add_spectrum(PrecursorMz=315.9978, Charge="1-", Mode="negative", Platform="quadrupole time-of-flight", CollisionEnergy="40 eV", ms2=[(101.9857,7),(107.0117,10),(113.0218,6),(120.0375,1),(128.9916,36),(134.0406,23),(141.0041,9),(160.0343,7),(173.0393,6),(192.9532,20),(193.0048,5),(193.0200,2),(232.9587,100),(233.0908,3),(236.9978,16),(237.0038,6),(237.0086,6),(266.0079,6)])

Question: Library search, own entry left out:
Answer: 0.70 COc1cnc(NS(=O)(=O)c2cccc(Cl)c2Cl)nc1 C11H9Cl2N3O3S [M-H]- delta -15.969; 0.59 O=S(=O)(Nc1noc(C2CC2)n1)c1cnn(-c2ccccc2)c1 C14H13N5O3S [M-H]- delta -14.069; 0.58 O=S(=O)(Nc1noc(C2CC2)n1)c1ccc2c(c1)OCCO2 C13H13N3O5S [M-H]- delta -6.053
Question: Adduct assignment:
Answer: [M-H]-
Question: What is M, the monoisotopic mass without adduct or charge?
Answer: 317.0037
Question: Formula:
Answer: C11H9ClFN3O3S
Question: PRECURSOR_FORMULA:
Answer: C11H8ClFN3O3S-
Question: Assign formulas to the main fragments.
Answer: 192.9532 C6H3ClFO2S-, 128.9916 C6H3ClF-
Question: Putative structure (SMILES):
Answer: COc1cnc(NS(=O)(=O)c2ccc(F)cc2Cl)nc1
Question: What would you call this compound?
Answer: 2-chloro-4-fluoro-N-(5-methoxypyrimidin-2-yl)benzene-1-sulfonamide
